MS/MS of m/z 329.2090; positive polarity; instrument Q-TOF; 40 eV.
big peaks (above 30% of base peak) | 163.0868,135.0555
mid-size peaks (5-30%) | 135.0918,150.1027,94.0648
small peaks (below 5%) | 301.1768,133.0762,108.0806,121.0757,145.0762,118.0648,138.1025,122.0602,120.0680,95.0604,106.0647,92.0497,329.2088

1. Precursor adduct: [M+H]+
2. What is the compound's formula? C17H24N6O
3. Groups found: amide, pyrazole
4. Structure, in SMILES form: Cn1cc(C(=O)NCc2nnc3n2CCCCC3)c(C2CCC2)n1
